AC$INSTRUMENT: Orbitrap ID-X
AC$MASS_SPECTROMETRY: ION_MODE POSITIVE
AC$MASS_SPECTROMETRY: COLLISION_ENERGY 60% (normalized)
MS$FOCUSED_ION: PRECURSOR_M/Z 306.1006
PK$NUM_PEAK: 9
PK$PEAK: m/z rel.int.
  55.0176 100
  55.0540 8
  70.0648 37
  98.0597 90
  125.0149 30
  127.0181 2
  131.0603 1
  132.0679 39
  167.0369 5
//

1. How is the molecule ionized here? [M+H]+
2. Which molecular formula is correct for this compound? C15H16ClN3O2
3. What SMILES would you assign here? O=C1CCCC(Cc2nc(Cc3cccc(Cl)c3)no2)N1
